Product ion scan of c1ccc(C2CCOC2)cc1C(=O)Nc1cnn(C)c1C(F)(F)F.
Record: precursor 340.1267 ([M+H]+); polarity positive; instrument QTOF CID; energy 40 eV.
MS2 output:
{"peaks": [[115.0560, 12], [119.0482, 45, "C8H7O+"], [119.0531, 8], [128.0625, 8], [129.0697, 75, "C10H9+"], [145.0655, 47], [147.0828, 8], [157.0664, 84], [172.0335, 37], [175.0753, 100, "C11H11O2+"], [229.1096, 10], [302.1118, 19]]}
